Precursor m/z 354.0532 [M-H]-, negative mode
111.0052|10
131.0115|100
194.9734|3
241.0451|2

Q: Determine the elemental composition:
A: C15H12F3N3O2S
Q: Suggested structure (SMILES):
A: CCNc1ccc(C#N)cc1NS(=O)(=O)c1ccc(F)c(F)c1F
Q: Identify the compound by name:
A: N-[5-cyano-2-(ethylamino)phenyl]-2,3,4-trifluorobenzene-1-sulfonamide
Q: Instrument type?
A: Bruker timsTOF Pro 2
Q: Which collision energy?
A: 40 eV
Q: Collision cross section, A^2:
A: 172.3
